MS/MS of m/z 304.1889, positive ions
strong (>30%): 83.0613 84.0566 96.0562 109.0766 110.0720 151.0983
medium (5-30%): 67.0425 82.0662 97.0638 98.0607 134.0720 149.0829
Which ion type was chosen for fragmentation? [M+H]+. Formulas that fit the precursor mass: C14H21N7O (+2.9 ppm), C8H23F2N7O3 (-4.7 ppm), C13H25N3O5 (+7.3 ppm), C11H25N7OS (-8.3 ppm); 16 CHNOPSFCl formulas within 10 ppm. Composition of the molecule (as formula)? C14H21N7O. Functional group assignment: amide, tertiary amine, pyrazole. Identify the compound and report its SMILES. Cc1cnn(CCNC(=O)C2Cn3c(C)nnc3CN2C)c1. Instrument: Bruker timsTOF Pro 2. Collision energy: 60 eV. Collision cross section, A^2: 168.1.
